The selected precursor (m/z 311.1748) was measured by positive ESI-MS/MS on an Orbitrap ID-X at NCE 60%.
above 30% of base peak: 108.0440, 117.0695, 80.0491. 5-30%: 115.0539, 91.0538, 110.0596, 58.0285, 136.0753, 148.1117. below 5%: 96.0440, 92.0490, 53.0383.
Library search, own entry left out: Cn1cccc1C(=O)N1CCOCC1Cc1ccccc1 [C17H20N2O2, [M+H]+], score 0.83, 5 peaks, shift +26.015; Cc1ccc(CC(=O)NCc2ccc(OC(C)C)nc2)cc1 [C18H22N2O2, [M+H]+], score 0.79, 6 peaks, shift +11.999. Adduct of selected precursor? [M+H]+. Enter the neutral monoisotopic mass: 310.1681. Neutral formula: C19H22N2O2. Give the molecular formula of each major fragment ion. 136.0753 C8H10NO+; 117.0695 C9H9+; 115.0539 C9H7+; 110.0596 C6H8NO+; 108.0440 C6H6NO+; 91.0538 C7H7+; 80.0491 C5H6N+; 58.0285 C2H4NO+. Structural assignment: c1cccc(C2(C(=O)N(C)Cc3cccnc3OCC)CC2)c1. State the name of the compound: N-[(2-ETHOXYPYRIDIN-3-YL)METHYL]-N-METHYL-1-PHENYLCYCLOPROPANE-1-CARBOXAMIDE.
